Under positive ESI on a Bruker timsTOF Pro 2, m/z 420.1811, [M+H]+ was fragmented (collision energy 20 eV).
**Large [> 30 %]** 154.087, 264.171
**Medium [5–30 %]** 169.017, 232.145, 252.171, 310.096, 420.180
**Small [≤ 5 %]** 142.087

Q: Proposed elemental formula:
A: C20H26ClN5O3
Q: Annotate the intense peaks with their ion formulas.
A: 310.096 C14H17ClN3O3+; 264.171 C14H22N3O2+; 252.171 C13H22N3O2+; 232.145 C13H18N3O+; 169.017 C7H6ClN2O+; 154.087 C8H12NO2+
Q: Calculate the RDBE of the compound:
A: 10
Q: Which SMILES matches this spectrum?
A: COCCN1C(=O)CC(CNC(=O)c2cc(Cl)ccn2)C1c1cnn(C(C)C)c1
